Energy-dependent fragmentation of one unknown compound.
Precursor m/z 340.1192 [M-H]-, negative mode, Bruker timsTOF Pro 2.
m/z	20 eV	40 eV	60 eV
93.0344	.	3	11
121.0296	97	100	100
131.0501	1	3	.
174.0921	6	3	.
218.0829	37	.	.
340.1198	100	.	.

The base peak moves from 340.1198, C19H18NO5-, at the lowest energy to 121.0296, C7H5O2-, at the highest.
- Determine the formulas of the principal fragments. 218.0829 C12H12NO3-, 121.0296 C7H5O2-, 93.0344 C6H5O-
- Molecular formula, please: C19H19NO5
- Deduced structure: O=C(O)c1ccccc1CCC(=O)N1CCOc2cc(O)ccc2C1
